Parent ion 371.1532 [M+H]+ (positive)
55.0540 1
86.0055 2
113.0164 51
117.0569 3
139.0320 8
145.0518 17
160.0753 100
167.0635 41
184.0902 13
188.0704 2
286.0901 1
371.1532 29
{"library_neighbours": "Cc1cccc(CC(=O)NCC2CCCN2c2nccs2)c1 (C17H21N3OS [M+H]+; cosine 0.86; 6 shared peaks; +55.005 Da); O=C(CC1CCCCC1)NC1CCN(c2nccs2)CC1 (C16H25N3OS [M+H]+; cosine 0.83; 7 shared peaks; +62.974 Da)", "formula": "C19H22N4O2S", "smiles": "s1ccnc1N1CCC(NC(=O)Cc2c[nH]c3ccc(OC)cc23)CC1", "instrument": "Orbitrap ID-X", "collision_energy": "NCE 20/30/45/60 merged"}
